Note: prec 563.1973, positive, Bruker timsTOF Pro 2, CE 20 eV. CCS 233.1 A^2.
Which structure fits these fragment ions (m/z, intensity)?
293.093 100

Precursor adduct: [2M+Na]+
What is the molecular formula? C12H18N2O3S
Peak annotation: 293.093 C12H18N2NaO3S+
